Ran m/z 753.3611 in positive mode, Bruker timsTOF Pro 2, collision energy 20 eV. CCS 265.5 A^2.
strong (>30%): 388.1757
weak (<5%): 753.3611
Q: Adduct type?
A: [2M+Na]+
Q: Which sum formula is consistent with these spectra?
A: C20H23N5O2
Q: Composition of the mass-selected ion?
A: C40H46N10NaO4+
